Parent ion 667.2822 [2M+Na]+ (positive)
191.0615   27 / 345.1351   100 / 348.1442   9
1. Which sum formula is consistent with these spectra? C15H22N4O2S
2. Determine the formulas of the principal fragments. 345.1351 C15H22N4NaO2S+; 191.0615 C8H12N2NaS+
3. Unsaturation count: 7
4. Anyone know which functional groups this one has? lactam; urea; pyrrolidine; thiazole
5. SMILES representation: Cc1nc(C2CCCN2C(=O)NC2C(=O)NCCC2C)cs1
6. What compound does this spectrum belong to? (2R)-2-(2-methyl-1,3-thiazol-4-yl)-N-(4-methyl-2-oxopiperidin-3-yl)pyrrolidine-1-carboxamide
7. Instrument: Bruker timsTOF Pro 2
8. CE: 60 eV
9. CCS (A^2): 245.6
